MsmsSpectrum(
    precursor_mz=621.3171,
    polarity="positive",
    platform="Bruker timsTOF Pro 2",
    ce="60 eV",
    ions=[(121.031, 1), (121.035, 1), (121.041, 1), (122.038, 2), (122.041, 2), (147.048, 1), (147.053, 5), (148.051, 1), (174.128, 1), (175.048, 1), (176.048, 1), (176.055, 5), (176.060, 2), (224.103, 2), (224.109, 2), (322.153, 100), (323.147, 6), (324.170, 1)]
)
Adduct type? [2M+Na]+. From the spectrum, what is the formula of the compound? C17H21N3O2. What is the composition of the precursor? C34H42N6NaO4+. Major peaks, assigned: 322.153 C17H21N3NaO2+, 147.053 C6H8N2NaO+. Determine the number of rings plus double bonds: 9. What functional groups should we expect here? amide; aniline nitrogen; benzene ring. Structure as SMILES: Cc1cc(NC(=O)C(C)Nc2cccc3c2CCCC3)no1.
